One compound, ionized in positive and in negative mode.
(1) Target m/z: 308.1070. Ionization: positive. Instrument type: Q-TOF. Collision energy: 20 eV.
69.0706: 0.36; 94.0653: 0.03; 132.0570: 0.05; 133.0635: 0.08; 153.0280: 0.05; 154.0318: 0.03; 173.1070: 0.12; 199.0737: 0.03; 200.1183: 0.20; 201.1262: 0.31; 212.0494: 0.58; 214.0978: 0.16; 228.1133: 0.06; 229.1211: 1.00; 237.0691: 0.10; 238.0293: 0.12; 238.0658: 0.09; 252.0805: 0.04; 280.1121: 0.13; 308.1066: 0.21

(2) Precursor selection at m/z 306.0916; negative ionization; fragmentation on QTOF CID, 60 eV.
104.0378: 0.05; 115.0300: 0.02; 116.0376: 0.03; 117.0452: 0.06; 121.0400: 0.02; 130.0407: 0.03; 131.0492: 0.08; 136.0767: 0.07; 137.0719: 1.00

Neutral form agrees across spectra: 307.0997 from 308.1070 as [M+H]+, 307.0989 from 306.0916 as [M-H]-.
Q: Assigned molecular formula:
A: C14H17N3O3S
Q: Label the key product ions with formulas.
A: from the [M-H]- precursor, 137.0719 C7H9N2O-; 130.0407 C7H4N3-; 117.0452 C7H5N2-; 104.0378 C6H4N2-
Q: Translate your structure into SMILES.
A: CC(c1nc(-c2cccc(NS(C)(=O)=O)c2)no1)C1CC1
